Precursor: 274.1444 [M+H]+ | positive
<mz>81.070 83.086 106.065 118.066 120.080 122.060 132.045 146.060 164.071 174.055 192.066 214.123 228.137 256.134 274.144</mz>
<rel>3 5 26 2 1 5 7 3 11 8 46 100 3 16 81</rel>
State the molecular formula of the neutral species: C16H19NO3
Major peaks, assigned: 256.134 C16H18NO2+; 214.123 C14H16NO+; 192.066 C10H10NO3+; 174.055 C10H8NO2+; 164.071 C9H10NO2+; 132.045 C8H6NO+; 122.060 C7H8NO+; 106.065 C7H8N+
Which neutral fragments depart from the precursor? H2O (water) to 256.134; C2H4O2 (acetic acid) to 214.123
Connectivity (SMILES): O=C(O)CCc1ccc(NC(=O)C2CC=CCC2)cc1
Name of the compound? 3-[4-(cyclohex-3-ene-1-amido)phenyl]propanoic acid
Which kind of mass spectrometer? Bruker timsTOF Pro 2
Which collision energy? 20 eV
Collision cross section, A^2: 169.0
